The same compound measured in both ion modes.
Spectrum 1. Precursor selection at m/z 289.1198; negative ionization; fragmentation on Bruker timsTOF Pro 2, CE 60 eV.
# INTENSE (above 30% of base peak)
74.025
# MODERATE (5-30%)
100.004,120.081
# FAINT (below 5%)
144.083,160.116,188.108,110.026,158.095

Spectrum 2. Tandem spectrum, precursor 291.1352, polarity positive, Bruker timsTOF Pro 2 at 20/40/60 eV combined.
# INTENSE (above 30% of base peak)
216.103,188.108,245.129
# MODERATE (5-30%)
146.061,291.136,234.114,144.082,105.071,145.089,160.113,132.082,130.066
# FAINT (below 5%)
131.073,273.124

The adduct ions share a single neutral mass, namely 290.1271 from 289.1198 as [M-H]-; 290.1279 from 291.1352 as [M+H]+.
1. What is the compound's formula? C15H18N2O4
2. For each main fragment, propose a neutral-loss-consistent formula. from the [M-H]- precursor, 144.083 C10H10N-, 120.081 C8H10N-, 100.004 C3H2NO3-, 74.025 C2H4NO2-
3. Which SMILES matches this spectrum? Cc1cc(C)cc(N2CCC(C(=O)NCC(=O)O)C2=O)c1
